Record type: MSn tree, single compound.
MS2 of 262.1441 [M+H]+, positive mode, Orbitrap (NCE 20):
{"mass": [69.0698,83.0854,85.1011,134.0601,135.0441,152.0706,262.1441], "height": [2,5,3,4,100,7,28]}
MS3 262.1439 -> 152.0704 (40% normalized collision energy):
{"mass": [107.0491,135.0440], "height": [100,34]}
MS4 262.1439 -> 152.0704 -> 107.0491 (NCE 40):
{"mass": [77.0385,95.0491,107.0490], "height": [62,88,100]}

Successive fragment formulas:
C15H20NO3+ -(C7H10O)-> C8H10NO2+ -(CH3NO)-> C7H7O+
{"formula": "C15H19NO3", "smiles": "O=C(CCC1CCC1)NCc1ccc(C(=O)O)cc1"}
